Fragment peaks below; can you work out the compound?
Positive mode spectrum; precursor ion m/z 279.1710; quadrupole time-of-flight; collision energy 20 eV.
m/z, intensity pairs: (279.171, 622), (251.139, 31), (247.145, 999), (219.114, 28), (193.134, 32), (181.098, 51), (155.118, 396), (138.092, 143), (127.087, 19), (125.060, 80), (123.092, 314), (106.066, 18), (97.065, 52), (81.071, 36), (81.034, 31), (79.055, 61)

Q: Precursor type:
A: [M+H]+
Q: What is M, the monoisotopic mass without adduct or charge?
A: 278.1630
Q: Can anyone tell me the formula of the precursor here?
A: C15H23N2O3+
Q: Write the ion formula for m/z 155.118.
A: C8H15N2O+
Q: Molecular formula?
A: C15H22N2O3
Q: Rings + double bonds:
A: 6
Q: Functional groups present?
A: methoxy
Q: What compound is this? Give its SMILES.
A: COCCC1(c2noc(C3CC4CCC3O4)n2)CCC1
